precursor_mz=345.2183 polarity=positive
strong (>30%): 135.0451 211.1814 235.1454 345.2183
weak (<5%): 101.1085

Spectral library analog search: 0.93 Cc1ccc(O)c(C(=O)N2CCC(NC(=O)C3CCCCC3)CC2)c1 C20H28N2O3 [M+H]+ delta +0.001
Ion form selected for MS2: [M+H]+
Neutral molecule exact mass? 344.2100
Provide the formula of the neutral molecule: C20H28N2O3
MS2 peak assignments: 235.1454 C13H19N2O2+; 211.1814 C12H23N2O+; 135.0451 C8H7O2+; 101.1085 C5H13N2+
Deduced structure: Cc1cc(C(=O)N2CCCN(C(=O)CC3CCCC3)CC2)ccc1O
Library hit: 2-cyclopentyl-1-[4-(4-hydroxy-3-methylbenzoyl)-1,4-diazepan-1-yl]ethan-1-one
Which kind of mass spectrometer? Bruker timsTOF Pro 2
Energy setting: 20 eV
Collision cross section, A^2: 185.4
